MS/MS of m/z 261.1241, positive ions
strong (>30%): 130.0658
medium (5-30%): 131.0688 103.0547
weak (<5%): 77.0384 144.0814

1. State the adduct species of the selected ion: [M+H]+
2. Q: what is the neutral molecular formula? C14H16N2O3
3. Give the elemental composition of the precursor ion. C14H17N2O3+
4. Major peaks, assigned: 130.0658 C9H8N+
5. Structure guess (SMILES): CC(CC(=O)O)NC(=O)Cn1ccc2ccccc21
6. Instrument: Bruker timsTOF Pro 2
7. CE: 40 eV
8. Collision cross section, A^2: 160.2
